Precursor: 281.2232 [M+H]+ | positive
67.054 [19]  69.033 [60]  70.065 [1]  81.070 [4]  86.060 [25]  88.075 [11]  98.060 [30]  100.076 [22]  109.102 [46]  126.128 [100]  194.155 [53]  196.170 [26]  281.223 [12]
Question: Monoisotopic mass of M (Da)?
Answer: 280.2151
Question: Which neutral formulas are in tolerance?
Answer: C16H28N2O2 (+3.0 ppm), C11H29ClN6 (+6.1 ppm), C9H25FN8O (+8.5 ppm), C11H26F2N6 (-9.9 ppm); 6 CHNOPSFCl formulas within 10 ppm
Question: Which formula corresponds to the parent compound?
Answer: C16H28N2O2
Question: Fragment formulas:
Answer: 194.155 C12H20NO+, 126.128 C8H16N+, 109.102 C8H13+, 98.060 C5H8NO+, 69.033 C4H5O+
Question: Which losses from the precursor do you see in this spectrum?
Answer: C4H9NO (morpholine) to 194.155
Question: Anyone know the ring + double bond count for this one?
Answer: 4
Question: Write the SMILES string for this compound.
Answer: O=C(NCC1(CN2CCOCC2)CCCCC1)C1CC1
Question: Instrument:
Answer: Bruker timsTOF Pro 2
Question: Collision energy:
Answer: 40 eV
Question: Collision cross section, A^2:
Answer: 165.6
